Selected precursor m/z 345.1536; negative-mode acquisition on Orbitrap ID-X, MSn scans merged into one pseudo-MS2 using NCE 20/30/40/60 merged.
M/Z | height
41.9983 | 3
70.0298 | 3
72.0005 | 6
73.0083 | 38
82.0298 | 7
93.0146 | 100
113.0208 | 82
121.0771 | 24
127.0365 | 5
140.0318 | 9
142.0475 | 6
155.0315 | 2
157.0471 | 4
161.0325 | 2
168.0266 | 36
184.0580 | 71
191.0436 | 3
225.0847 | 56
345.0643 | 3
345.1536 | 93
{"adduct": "[M-H]-", "neutral_mass": "346.1605", "candidate_formulas": "C18H20F2N4O (+1.0 ppm), C13H18N10O2 (-1.6 ppm), C15H27ClN4OS (+4.2 ppm), C14H27N4O2PS (+4.7 ppm); 29 CHNOPSFCl formulas within 5 ppm", "formula": "C18H20F2N4O", "fragments": "225.0847 C11H11F2N2O-; 184.0580 C9H8F2NO-; 113.0208 C6H3F2-; 93.0146 C6H2F-; 73.0083 C6H-", "smiles": "O=C(CN1CCn2nc(C3CC3)cc2C1)NCc1cc(F)cc(F)c1"}
